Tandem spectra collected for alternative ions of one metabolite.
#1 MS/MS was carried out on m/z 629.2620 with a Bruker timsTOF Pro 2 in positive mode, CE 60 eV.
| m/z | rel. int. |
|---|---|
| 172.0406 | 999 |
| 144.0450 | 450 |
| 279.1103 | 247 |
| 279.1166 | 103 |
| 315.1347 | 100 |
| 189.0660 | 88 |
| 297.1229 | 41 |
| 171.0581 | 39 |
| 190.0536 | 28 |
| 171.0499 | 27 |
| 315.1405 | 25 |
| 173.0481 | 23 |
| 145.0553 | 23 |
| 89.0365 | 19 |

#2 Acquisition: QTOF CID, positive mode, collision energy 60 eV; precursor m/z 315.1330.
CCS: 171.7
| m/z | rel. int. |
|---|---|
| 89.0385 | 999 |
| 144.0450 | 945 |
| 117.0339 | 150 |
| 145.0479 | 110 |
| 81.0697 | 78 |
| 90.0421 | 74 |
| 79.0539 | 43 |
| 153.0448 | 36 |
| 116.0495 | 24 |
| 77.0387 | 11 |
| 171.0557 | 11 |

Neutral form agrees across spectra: 314.1274 from 629.2620 as [2M+H]+; 314.1257 from 315.1330 as [M+H]+.
Formula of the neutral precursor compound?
C17H18N2O4
Assign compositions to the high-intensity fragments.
from the [2M+H]+ precursor, 315.1347 C17H19N2O4+, 297.1229 C17H17N2O3+, 189.0660 C10H9N2O2+, 172.0406 C10H6NO2+, 144.0450 C9H6NO+
Top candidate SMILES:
O=C(NC1CCCC(C(=O)O)C1)c1cc2ccccc2c(=O)[nH]1
